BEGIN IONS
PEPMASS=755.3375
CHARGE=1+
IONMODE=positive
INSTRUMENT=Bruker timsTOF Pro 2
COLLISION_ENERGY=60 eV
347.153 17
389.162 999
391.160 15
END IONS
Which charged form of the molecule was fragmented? [2M+Na]+. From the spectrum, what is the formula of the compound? C17H26N4O3S.
